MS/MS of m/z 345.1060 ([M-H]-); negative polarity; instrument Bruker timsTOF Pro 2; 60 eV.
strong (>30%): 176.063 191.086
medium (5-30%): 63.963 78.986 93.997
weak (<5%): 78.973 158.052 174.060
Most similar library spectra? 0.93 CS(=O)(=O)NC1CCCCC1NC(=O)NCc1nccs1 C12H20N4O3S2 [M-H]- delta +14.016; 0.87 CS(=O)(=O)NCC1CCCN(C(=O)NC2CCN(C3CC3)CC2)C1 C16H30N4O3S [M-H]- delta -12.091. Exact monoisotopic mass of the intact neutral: 346.1133. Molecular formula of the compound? C13H22N4O3S2. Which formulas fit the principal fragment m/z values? 191.086 C7H15N2O2S-; 176.063 C6H12N2O2S-; 158.052 C6H10N2OS-; 93.997 CH4NO2S-; 78.986 CH3O2S-; 63.963 O2S-. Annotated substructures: sulfonamide, urea, thiazole. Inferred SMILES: CC(NC(=O)NC1CCCCC1NS(C)(=O)=O)c1nccs1.
